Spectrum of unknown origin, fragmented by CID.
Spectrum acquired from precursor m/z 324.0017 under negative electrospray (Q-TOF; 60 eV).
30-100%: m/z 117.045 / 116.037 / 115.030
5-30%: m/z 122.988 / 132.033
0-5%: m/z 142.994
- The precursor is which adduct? [M-H]-
- Elemental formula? C13H9ClFN3O2S
- Key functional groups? aniline nitrogen; sulfonamide; benzene ring; pyridine; aryl fluoride; aryl chloride
- What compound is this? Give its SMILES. O=S(=O)(Nc1ccc(Cl)cc1F)c1c[nH]c2ncccc12
- So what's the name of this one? N-(4-chloro-2-fluorophenyl)-1H-pyrrolo[2,3-b]pyridine-3-sulfonamide
